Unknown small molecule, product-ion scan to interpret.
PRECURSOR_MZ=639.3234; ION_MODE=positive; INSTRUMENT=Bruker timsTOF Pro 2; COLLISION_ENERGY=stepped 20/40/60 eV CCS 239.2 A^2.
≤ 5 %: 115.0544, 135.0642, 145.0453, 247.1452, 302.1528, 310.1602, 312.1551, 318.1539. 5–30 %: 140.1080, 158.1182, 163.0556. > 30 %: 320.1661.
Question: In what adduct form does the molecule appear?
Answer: [2M+H]+
Question: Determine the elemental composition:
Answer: C18H22FNO3
Question: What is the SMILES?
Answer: O=C(O)CCC1CCCCN1C(=O)CC=Cc1ccc(F)cc1
